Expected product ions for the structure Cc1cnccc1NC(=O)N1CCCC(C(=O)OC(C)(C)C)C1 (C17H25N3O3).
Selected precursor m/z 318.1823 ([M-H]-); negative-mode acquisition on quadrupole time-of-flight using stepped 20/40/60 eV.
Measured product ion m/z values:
107.062 100 C6H7N2-
110.061 29 C6H8NO-
244.109 16 C13H14N3O2-
318.183 16 C17H24N3O3-
128.071 8 C6H10NO2-
Collision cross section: 181.4
